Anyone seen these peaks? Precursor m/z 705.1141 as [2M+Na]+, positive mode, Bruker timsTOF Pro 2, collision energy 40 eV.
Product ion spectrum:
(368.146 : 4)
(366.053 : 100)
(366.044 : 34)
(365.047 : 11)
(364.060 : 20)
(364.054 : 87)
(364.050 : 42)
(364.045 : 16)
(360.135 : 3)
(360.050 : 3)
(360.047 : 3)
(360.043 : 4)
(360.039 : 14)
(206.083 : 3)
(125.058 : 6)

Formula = C15H20BrNO3
Smiles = COCC1CCN(C(=O)C(C)Oc2cccc(Br)c2)C1
